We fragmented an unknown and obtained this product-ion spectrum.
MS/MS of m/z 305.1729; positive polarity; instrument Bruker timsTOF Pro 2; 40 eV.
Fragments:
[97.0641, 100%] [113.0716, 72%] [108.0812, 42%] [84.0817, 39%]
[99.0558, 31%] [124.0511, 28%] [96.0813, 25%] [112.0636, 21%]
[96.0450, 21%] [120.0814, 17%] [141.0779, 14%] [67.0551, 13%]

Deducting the [M+H]+ adduct from the precursor gives 305.1729 - 1.0073 = 304.1656 Da.
24 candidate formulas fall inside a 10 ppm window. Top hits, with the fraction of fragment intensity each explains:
C11H21FN6O3 -1.0 ppm, 100%
C12H25N4O3P -2.6 ppm, 100%
C14H20N6O2 +2.8 ppm, 100%
C13H24N2O6 +7.2 ppm, 89%
C11H24N6O2S -8.3 ppm, 100%
Coverage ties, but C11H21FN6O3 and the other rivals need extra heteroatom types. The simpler C14H20N6O2 is right (+2.8 ppm; RDBE 8).
Candidate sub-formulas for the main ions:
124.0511 C5H6N3O+, loss of C9H15N3O
113.0716 C5H9N2O+, loss of C9H12N4O
108.0812 C7H10N+, loss of C7H11N5O2
99.0558 C4H7N2O+, loss of C10H14N4O
97.0641 C6H9O+, loss of C8H12N6O
96.0813 C6H10N+, loss of C8H11N5O2
84.0817 C5H10N+, loss of C9H11N5O2
Annotated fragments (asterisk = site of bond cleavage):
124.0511 *C(=O)Cc1cnnn1C
113.0716 *C(*)Oc1cnn(C)c1
99.0558 *Oc1cnn(C)c1
84.0817 *NC1CCCC1*
Annotation: C1(NC(=O)Cc2cnnn2C)CCCC1Oc1cnn(C)c1, C14H20N6O2
Remember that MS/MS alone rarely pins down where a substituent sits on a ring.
